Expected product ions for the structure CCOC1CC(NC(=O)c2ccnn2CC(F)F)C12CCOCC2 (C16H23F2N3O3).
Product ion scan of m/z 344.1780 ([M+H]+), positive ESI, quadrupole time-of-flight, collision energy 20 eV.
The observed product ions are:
93.0707/6
105.0706/9
123.0812/27
159.0372/29
176.0640/11
268.1254/8
298.1364/20
344.1789/100
